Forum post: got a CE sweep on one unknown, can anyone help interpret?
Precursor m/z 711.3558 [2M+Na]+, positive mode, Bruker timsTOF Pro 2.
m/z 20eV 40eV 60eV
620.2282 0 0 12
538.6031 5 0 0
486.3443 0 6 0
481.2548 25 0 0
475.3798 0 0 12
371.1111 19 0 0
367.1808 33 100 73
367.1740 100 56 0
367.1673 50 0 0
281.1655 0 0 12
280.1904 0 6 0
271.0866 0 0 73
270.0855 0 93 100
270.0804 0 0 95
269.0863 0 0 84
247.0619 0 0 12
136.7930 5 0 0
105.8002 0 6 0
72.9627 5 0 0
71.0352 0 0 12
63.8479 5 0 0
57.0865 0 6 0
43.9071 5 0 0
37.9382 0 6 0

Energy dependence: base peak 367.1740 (C18H24N4NaO3+) at low CE -> 270.0855 (C12H13N3NaO3+) at high CE.
Fragment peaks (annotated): 367.1740 C18H24N4NaO3+; 270.0855 C12H13N3NaO3+. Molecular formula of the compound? C18H24N4O3. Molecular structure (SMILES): Cn1nc(C(=O)NC2CC=CCC2)c(O)c1C(=O)NC1CC=CCC1.
